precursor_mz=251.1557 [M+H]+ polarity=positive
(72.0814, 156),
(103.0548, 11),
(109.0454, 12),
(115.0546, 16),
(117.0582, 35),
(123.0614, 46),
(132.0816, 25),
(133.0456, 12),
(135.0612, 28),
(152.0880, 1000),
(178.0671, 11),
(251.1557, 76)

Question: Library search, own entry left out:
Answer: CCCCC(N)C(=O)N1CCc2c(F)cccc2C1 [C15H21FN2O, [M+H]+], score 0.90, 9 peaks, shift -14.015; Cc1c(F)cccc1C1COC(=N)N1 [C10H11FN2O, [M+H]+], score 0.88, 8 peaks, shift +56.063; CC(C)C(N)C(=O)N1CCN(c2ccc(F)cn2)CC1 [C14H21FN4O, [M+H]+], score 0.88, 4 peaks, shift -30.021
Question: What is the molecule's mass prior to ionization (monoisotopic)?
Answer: 250.1481
Question: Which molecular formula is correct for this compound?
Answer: C14H19FN2O
Question: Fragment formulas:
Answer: 152.0880 C9H11FN+; 123.0614 C8H8F+; 72.0814 C4H10N+
Question: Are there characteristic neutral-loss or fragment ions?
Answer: 72.0814 = valine immonium
Question: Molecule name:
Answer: 2-amino-1-(5-fluoro-1,2,3,4-tetrahydroisoquinolin-2-yl)-3-methylbutan-1-one
Question: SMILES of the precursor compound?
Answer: CC(C)C(N)C(=O)N1CCc2c(F)cccc2C1
Question: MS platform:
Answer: Bruker timsTOF Pro 2
Question: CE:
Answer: 20/40/60 eV combined
Question: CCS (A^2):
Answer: 159.1
